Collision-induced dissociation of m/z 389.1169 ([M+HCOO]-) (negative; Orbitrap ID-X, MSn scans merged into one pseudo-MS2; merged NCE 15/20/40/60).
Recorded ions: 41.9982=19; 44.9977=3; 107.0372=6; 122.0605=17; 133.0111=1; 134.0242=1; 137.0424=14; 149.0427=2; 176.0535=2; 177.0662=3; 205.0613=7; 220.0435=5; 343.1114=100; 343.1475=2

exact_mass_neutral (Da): 344.1195
Composition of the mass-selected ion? C19H21N2O5S-
Interpreted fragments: 343.1114 C18H19N2O3S-, 205.0613 C10H9N2O3-, 137.0424 C8H9S-, 122.0605 C7H8NO-, 41.9982 CNO-
What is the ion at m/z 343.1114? C18H19N2O3S-
Which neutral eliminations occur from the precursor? CH2O2 (formic acid from the adduct) to 343.1114
Any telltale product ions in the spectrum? 41.9982 = cyanate
State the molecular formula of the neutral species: C18H20N2O3S
Double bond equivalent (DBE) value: 10
Which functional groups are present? amide; methoxy; benzene ring; thiophene
Which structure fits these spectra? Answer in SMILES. COc1cccc(NC(=O)CNC(=O)c2cc3c(s2)CCCC3)c1
